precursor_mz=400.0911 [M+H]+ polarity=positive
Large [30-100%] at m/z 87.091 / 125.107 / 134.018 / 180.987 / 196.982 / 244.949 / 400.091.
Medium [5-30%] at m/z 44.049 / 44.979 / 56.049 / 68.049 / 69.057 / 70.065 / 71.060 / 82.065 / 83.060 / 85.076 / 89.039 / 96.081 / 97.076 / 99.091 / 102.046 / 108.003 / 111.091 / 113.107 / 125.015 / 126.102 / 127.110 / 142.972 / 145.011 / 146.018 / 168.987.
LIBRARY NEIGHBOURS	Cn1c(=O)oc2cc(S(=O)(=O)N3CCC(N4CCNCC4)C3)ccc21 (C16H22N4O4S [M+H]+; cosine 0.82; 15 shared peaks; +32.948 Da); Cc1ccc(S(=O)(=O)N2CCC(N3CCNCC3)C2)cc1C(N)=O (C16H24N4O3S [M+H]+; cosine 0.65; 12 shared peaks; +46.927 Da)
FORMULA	C17H22ClN3O2S2
NAME	1-{1-[(5-chloro-2-methyl-1-benzothiophen-3-yl)sulfonyl]pyrrolidin-3-yl}piperazine
SMILES	Cc1sc2ccc(Cl)cc2c1S(=O)(=O)N1CCC(N2CCNCC2)C1
INSTRUMENT	Orbitrap ID-X, MSn scans merged into one pseudo-MS2
COLLISION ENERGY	NCE 20/40/45/60 merged
